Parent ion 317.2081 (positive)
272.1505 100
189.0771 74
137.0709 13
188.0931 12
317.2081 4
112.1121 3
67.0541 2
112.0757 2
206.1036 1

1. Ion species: [M+H]+
2. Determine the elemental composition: C16H24N6O
3. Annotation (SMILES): C(=O)(NC1CCCC1N(C)C)c1c(C)nn(C)c1-n1cccn1
4. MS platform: Orbitrap ID-X
5. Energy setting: NCE 30%
